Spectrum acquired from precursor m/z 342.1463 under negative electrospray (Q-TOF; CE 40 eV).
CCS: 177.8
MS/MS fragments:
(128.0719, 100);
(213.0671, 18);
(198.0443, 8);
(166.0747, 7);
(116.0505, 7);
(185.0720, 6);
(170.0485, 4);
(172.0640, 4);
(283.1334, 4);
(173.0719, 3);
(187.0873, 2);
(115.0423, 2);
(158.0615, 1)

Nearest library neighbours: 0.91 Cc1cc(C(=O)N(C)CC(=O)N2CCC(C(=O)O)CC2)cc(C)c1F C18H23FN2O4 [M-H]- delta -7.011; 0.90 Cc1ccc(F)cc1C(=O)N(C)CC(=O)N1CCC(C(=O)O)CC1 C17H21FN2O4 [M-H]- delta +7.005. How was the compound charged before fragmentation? [M-H]-. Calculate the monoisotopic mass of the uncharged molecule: 343.1532. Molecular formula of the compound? C18H21N3O4. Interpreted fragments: 213.0671 C12H9N2O2-, 198.0443 C11H6N2O2-, 128.0719 C6H10NO2-. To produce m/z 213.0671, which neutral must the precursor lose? C6H11NO2. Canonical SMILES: CN(CC(=O)N1CCC(C(=O)O)CC1)C(=O)c1cccc(CC#N)c1.
